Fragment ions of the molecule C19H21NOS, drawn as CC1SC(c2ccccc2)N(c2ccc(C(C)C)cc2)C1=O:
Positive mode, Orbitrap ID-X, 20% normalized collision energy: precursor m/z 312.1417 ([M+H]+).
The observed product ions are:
79.021 = 3
121.010 = 4 (C7H5S+)
146.096 = 8 (C10H12N+)
148.075 = 32 (C9H10NO+)
182.096 = 2 (C13H12N+)
190.122 = 3 (C12H16NO+)
224.143 = 7 (C16H18N+)
234.095 = 3 (C13H16NOS+)
270.095 = 37 (C16H16NOS+)
312.142 = 100 (C19H22NOS+)
